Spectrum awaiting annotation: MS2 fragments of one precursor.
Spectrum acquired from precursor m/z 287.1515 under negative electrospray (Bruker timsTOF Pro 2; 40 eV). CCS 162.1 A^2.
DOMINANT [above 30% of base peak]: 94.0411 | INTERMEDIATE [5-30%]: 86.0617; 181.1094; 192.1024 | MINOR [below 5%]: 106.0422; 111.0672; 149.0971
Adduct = [M-H]-
Neutral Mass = 288.1586
Formula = C15H20N4O2
Smiles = CC(NC(=O)C(C)(C)Cc1ccc(O)cc1)c1nc[nH]n1
Name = 3-(4-hydroxyphenyl)-2,2-dimethyl-N-[1-(1H-1,2,4-triazol-3-yl)ethyl]propanamide
